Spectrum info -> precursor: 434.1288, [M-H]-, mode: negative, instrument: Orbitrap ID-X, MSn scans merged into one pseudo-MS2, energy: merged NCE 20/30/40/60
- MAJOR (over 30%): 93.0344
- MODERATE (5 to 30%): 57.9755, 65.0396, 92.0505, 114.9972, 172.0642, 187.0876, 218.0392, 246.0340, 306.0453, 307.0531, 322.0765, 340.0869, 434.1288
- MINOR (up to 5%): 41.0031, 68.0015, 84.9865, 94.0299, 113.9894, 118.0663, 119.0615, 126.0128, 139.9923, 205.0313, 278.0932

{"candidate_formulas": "C25H17F4N3 (+0.5 ppm), C22H21N5O3S (-1.0 ppm), C15H24F3NO10 (+1.9 ppm), C30H17N3O (-2.5 ppm); 103 CHNOPSFCl formulas within 5 ppm", "formula": "C22H21N5O3S", "groups": "ketone; thioether; benzene ring; pyrazole", "smiles": "Cc1c(C(=O)CSc2n[nH]c(COc3ccccc3)n2)c(=O)n(-c2ccccc2)n1C"}
